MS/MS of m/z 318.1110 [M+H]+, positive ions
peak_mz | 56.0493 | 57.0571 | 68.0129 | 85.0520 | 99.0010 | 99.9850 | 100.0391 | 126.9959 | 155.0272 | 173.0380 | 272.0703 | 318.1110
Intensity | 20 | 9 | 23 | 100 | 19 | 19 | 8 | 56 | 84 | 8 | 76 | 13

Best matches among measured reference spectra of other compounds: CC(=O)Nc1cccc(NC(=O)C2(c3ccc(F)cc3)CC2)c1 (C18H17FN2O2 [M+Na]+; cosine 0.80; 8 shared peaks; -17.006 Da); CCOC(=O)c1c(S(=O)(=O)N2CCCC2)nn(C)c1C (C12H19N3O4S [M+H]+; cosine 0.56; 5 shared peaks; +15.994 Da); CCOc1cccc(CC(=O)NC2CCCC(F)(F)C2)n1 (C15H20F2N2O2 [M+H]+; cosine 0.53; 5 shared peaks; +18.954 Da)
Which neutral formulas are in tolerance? C10H21FNO7P (-0.8 ppm), C10H16ClF4N5 (+2.2 ppm), C12H19N3O5S (-2.6 ppm), C16H11N7O (+3.8 ppm); 30 CHNOPSFCl formulas within 5 ppm
Molecular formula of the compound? C12H19N3O5S
What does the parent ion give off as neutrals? C2H6O (ethanol) to 272.0703
Elucidated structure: CCOC(=O)c1cn(CC)nc1S(=O)(=O)N1CCOCC1
Which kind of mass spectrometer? Orbitrap ID-X, MSn scans merged into one pseudo-MS2
Which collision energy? stepped or merged NCE 15/20/40/60
